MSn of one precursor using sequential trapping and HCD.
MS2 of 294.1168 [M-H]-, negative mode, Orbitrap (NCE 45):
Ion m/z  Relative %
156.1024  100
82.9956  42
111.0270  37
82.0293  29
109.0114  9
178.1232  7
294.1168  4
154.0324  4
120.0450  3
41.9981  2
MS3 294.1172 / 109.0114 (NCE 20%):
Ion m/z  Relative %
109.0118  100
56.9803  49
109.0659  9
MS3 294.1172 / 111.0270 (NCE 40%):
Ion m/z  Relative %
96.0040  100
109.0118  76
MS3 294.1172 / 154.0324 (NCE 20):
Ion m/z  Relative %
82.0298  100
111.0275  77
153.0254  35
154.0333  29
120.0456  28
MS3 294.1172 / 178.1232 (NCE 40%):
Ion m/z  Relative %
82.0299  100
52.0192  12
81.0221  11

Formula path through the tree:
C15H20NO3S-, minus C9H15NO3 gives C6H5S-
C15H20NO3S-, minus C9H13NO3 gives C6H7S-
C15H20NO3S-, minus C8H12O2 gives C7H8NOS-
C15H20NO3S-, minus C4H4O2S gives C11H16NO-
FORMULA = C15H21NO3S
SMILES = C1CN(C(=O)CCc2cccs2)CCC1CCC(=O)O
